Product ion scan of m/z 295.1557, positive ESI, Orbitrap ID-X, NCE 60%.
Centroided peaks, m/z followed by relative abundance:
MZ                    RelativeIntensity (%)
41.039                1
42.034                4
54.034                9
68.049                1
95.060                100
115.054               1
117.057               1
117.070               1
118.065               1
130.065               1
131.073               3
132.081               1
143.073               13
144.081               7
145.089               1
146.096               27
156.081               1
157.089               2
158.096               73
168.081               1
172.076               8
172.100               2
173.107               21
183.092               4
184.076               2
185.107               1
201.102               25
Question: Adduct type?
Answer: [M+H]+
Question: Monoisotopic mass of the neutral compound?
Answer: 294.1481
Question: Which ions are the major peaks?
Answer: 201.102 C12H13N2O+, 173.107 C11H13N2+, 172.076 C11H10NO+, 158.096 C11H12N+, 146.096 C10H12N+, 143.073 C10H9N+, 95.060 C5H7N2+, 54.034 C3H4N+
Question: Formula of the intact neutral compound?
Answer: C17H18N4O
Question: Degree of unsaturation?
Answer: 11
Question: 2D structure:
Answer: Cc1[nH]cnc1CN1CCc2c(c3ccccc3n2C)C1=O
Question: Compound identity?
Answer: alosetron
